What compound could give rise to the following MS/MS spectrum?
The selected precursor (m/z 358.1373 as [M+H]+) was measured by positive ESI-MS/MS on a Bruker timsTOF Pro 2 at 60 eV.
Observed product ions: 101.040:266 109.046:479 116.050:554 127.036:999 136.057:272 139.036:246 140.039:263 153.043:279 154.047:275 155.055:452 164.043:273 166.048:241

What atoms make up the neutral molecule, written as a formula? C19H17F2N3O2
Give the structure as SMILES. N#Cc1ccc(CNC(=O)N2CCOC(c3ccc(F)c(F)c3)C2)cc1
Q: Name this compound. N-[(4-cyanophenyl)methyl]-2-(3,4-difluorophenyl)morpholine-4-carboxamide
